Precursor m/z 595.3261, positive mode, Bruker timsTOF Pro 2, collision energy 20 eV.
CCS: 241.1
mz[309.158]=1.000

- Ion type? [2M+Na]+
- Monoisotopic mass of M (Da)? 286.1681
- Predicted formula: C17H22N2O2
- Fragmentation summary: 309.158 C17H22N2NaO2+
